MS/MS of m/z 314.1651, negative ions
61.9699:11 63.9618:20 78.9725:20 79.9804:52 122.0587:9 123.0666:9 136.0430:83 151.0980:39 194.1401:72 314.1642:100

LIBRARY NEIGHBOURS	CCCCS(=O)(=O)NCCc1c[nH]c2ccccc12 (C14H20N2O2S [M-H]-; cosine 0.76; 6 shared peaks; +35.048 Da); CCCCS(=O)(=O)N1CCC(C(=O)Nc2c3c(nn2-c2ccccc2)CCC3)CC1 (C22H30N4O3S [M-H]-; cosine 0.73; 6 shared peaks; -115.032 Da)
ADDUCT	[M-H]-
FORMULA	C13H25N5O2S
SMILES	CCCCS(=O)(=O)NCCNc1cc(NCC)nc(C)n1
INSTRUMENT	Orbitrap ID-X
COLLISION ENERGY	NCE 20/30/60 merged
